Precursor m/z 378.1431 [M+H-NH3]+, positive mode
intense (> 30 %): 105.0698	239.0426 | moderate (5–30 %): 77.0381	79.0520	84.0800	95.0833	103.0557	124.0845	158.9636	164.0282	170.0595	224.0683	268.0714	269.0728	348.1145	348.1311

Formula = C19H21F3N4O2
Groups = amide, primary amine, benzene ring, pyrazole, trifluoromethyl
Smiles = c1ccc(-n2nc(C(=O)NC3CC(N)C34CCOCC4)cc2C(F)(F)F)cc1
Instrument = Bruker timsTOF Pro 2
Collision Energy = stepped 20/40/60 eV
Ccs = 191.7
